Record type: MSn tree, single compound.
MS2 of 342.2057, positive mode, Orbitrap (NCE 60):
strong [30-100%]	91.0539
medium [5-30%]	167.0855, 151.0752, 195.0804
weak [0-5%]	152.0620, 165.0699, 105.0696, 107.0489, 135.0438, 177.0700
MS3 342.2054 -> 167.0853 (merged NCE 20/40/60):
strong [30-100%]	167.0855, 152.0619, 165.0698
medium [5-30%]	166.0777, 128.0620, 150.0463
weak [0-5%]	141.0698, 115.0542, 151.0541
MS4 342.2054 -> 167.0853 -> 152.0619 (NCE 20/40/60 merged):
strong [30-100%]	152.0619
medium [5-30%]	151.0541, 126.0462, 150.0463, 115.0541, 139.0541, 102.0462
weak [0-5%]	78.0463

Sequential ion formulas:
C21H28NO3+ -(C8H17NO3)-> C13H11+ -(CH3)-> C12H8+
Question: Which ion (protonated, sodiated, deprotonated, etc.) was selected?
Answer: [M+H]+
Question: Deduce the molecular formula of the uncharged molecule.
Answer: C21H27NO3
Question: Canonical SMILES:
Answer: CCOc1cccc(CNCC2CCCO2)c1OCc1ccccc1
